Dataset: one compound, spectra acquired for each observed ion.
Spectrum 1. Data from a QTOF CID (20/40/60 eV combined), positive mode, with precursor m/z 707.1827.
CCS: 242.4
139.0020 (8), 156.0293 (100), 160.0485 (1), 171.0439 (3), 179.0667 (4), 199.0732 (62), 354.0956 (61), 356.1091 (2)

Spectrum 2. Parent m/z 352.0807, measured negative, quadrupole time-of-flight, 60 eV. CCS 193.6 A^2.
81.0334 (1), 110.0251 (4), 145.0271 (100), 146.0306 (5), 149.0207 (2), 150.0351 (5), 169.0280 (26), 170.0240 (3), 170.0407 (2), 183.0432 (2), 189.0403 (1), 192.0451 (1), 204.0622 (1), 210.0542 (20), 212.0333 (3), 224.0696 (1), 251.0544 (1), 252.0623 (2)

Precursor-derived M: 353.0877 from 707.1827 as [2M+H]+, 353.0880 from 352.0807 as [M-H]-.
Elemental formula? C17H14F3NO4. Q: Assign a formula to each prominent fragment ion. from the [M-H]- precursor, 210.0542 C11H7F3N-, 170.0240 C10H4NO2-, 169.0280 C9H4F3-, 145.0271 C7H4F3-, 110.0251 C5H4NO2-. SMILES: C(=O)(NC1(c2cccc(C(F)(F)F)c2)CCC1)c1cc(C(=O)O)co1.
